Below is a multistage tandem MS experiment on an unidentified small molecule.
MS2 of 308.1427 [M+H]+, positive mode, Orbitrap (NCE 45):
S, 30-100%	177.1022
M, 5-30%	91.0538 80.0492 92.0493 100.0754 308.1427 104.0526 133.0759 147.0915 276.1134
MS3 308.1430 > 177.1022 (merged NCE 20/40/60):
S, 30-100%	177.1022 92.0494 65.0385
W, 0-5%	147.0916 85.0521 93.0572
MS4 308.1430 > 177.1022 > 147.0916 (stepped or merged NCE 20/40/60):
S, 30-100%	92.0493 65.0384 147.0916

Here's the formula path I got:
C15H22N3O2S+ -(C5H9NOS)-> C10H13N2O+ -(CH2O)-> C9H11N2+
1. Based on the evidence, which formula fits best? C15H21N3O2S
2. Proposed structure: O=C(C1CN(Cc2ccncc2)CCO1)N1CCSCC1
